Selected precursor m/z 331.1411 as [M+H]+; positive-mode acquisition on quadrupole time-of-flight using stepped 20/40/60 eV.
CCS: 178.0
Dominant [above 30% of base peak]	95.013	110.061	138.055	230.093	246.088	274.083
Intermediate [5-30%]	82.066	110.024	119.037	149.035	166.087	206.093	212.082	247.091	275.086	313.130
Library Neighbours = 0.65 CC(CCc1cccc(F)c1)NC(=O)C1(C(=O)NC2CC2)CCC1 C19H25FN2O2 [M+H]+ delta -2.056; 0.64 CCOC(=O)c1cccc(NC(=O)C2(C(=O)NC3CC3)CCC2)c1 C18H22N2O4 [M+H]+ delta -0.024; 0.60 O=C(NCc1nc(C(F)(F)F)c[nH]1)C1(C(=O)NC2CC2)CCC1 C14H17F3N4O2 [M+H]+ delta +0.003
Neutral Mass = 330.1328
Formula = C16H18N4O4
Precursor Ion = C16H19N4O4+
Smiles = C(=O)(NCc1noc(-c2ccco2)n1)C1(C(=O)NC2CC2)CCC1
Name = N1-cyclopropyl-N'1-{[5-(furan-2-yl)-1,2,4-oxadiazol-3-yl]methyl}cyclobutane-1,1-dicarboxamide
